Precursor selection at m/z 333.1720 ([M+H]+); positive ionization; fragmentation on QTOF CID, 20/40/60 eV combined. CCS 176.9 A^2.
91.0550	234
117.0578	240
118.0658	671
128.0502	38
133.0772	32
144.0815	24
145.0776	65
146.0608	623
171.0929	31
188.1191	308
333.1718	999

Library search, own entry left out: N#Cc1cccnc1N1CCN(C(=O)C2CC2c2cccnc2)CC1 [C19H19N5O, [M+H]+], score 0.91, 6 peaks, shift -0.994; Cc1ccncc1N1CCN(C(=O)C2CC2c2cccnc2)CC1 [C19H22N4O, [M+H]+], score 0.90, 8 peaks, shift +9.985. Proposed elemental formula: C20H20N4O. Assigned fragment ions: 188.1191 C11H14N3+; 146.0608 C9H8NO+; 118.0658 C8H8N+. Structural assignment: N#Cc1ccccc1N1CCN(C(=O)C2CC2c2cccnc2)CC1.
